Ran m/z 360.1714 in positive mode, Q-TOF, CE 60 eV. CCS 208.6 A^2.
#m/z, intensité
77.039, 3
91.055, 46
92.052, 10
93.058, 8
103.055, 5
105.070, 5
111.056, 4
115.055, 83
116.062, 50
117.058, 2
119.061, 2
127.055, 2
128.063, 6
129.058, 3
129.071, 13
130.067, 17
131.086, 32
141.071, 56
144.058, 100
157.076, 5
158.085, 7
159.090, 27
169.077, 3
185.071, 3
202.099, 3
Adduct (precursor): [M+H]+
Empirical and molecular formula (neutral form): C22H21N3O2
Structure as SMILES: Cc1cccc(C2CC2C(=O)Nc2ccc(Oc3nccc(C)n3)cc2)c1
Best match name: rac-(1R,2R)-2-(3-methylphenyl)-N-{4-[(4-methylpyrimidin-2-yl)oxy]phenyl}cyclopropane-1-carboxamide
